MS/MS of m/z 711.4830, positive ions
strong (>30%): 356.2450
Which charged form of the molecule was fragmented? [2M+H]+. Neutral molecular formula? C20H29N5O. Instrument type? Bruker timsTOF Pro 2. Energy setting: 20 eV. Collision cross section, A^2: 264.1.
